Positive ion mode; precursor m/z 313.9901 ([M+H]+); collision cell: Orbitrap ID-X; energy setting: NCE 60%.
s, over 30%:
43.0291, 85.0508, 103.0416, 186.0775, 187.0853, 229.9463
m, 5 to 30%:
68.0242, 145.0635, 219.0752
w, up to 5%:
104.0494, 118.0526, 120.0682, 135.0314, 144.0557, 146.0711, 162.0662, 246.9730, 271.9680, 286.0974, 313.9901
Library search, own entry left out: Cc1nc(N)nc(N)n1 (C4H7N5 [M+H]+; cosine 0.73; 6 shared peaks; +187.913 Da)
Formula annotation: C9H8IN5
Enter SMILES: Nc1nc(N)nc(-c2ccc(I)cc2)n1
Identify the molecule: 6-(4-iodophenyl)-1,3,5-triazine-2,4-diamine
